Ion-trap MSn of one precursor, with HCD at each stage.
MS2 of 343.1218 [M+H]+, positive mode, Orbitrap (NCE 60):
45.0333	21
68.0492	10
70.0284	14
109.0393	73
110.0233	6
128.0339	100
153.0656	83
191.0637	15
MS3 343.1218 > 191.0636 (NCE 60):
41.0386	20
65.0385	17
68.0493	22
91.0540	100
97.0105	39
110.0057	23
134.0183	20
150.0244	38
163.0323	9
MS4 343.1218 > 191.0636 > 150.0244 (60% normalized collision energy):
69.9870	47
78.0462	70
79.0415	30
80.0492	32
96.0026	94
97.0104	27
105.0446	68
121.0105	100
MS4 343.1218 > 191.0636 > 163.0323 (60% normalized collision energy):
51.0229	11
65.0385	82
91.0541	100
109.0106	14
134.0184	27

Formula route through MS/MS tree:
C17H19N4O2S+ -(C7H8N2O2)-> C10H11N2S+ -(C3H5)-> C7H6N2S+
C17H19N4O2S+ -(C7H8N2O2)-> C10H11N2S+ -(C2H4)-> C8H7N2S+
1. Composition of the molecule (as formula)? C17H18N4O2S
2. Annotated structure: Cc1cc(C(=O)NCCn2nc(-c3cccs3)cc2C2CC2)no1
